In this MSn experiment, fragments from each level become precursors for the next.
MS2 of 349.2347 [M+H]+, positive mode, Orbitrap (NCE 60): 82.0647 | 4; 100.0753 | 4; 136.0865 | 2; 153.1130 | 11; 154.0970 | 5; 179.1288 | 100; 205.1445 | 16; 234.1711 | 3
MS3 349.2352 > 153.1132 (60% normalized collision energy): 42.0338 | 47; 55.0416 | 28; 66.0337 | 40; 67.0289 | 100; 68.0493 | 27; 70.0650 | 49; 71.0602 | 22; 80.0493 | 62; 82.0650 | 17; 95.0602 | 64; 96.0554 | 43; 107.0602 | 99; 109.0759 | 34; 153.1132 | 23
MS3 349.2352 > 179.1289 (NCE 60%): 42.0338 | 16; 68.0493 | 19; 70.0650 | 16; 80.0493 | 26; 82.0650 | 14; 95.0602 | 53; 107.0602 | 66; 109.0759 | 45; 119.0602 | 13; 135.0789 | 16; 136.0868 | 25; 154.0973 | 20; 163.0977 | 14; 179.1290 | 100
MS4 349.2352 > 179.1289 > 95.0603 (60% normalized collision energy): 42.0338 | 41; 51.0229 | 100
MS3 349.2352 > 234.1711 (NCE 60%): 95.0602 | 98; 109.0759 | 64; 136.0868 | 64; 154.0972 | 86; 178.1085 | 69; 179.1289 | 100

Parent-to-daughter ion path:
C17H29N6O2+ -(C10H16N2O2)-> C7H13N4+
C17H29N6O2+ -(C8H14N2O2)-> C9H15N4+ -(C4H8N2)-> C5H7N2+
C17H29N6O2+ -(C5H9NO2)-> C12H20N5+
Proposed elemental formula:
C17H28N6O2
What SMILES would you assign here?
c1(N(C)C)cc(C)nc(N2CCN(CC(=O)N3CCOCC3)CC2)n1
